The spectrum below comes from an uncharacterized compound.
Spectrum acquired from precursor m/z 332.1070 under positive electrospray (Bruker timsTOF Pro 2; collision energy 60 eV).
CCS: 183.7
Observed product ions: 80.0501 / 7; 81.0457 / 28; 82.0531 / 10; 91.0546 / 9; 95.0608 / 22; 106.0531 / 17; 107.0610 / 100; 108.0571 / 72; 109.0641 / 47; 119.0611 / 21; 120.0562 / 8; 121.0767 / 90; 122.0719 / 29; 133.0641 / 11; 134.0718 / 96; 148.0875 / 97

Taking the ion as [M+H]+, the neutral mass is 332.1070 - 1.0073 = 331.0997 Da.
Formula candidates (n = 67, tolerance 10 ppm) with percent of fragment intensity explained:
C16H17N3O3S +2.0 ppm, 100%
C17H10FN7 +4.7 ppm, 100%
C9H11F6N7 +5.2 ppm, 100%
C12H17N3O8 -5.6 ppm, 100%
Candidates C16H17N3O3S and C17H10FN7 share identical fragment coverage; final call C16H17N3O3S (+2.0 ppm, RDBE 10).
Assigned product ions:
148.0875 C8H10N3+, loss of C8H8O3S
134.0718 C7H8N3+, loss of C9H10O3S
121.0767 C7H9N2+, loss of C9H9NO3S
108.0571 C5H6N3+, loss of C11H12O3S
107.0610 C6H7N2+, loss of C10H11NO3S
Cleaved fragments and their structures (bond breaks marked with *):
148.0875 *Nc1cnc(CC2CC2)nc1
108.0571 *Cc1ncc(N*)cn1
The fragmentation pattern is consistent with O=S(=O)(Nc1cnc(CC2CC2)nc1)c1ccc2c(c1)COC2, formula C16H17N3O3S.
